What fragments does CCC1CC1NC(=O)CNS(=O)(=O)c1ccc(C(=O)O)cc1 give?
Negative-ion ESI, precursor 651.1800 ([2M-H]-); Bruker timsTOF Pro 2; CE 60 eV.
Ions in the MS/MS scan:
139.0880 ... 5% (C7H11N2O-)
141.0017 ... 49% (C6H5O2S-)
156.0125 ... 30% (C6H6NO2S-)
213.0342 ... 6% (C8H9N2O3S-)
281.0963 ... 100% (C13H17N2O3S-)
325.0863 ... 11% (C14H17N2O5S-)
